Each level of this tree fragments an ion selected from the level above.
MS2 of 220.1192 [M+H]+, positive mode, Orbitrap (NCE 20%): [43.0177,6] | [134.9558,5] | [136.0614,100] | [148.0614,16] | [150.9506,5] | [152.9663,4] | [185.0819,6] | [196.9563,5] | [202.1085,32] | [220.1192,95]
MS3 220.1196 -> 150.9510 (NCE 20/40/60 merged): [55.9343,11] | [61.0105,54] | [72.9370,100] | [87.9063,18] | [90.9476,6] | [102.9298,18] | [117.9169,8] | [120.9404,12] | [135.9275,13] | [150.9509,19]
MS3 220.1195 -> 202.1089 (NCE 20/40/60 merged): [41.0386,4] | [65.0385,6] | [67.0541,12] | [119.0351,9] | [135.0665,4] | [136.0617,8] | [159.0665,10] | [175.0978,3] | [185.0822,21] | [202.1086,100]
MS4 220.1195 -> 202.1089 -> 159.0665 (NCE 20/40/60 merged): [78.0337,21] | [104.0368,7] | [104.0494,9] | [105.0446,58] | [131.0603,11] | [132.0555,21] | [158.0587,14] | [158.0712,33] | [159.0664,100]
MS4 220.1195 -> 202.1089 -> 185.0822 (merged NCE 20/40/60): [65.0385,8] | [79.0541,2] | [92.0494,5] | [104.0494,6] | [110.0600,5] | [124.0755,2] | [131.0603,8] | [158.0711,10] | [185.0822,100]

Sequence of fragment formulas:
C10H14N5O+ -(H2O)-> C10H12N5+ -(C2H5N)-> C8H7N4+
C10H14N5O+ -(H2O)-> C10H12N5+ -(H3N)-> C10H9N4+
Formula	C10H13N5O
Np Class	Alkaloids > Pseudoalkaloids > Purine alkaloids
Smiles	n1cnc(NCC=C(C)CO)c2[nH]cnc12
Name	trans-Zeatin
